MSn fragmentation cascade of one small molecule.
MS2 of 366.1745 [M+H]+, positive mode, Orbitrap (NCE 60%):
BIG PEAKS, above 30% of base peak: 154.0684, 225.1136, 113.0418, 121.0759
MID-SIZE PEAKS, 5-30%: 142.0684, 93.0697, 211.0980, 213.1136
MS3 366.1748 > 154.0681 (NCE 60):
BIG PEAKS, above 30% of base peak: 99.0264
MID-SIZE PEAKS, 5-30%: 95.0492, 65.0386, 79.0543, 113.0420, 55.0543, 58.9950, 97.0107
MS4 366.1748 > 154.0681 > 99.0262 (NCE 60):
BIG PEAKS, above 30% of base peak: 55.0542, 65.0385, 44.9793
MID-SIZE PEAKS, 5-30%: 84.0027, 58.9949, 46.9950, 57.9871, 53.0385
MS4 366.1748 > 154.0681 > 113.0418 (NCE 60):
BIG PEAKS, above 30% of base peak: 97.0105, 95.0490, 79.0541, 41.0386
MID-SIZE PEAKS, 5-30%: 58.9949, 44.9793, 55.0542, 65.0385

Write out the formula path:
C20H24N5S+ -(C12H12N4)-> C8H12NS+ -(C3H5N)-> C5H7S+
C20H24N5S+ -(C12H12N4)-> C8H12NS+ -(C2H3N)-> C6H9S+
Formula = C20H23N5S
Smiles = CC(C)(C)c1csc(CNc2nc(-c3cccnc3)nc3c2CCC3)n1
